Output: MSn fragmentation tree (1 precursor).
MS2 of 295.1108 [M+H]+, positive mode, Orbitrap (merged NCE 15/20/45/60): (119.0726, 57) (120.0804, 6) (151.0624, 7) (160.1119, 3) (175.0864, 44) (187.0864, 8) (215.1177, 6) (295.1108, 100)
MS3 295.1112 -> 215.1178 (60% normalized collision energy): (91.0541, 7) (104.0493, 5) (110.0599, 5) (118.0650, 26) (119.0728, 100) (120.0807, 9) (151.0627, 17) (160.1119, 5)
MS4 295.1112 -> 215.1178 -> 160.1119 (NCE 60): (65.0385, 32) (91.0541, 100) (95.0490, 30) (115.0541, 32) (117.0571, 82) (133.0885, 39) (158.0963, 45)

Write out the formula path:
C14H19N2O3S+ -(CH4O2S)-> C13H15N2O+ -(C2HNO)-> C11H14N+
Top-ranked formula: C14H18N2O3S. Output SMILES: CS(=O)(=O)C1CCN(C(=O)c2ccnc(C3CC3)c2)C1.
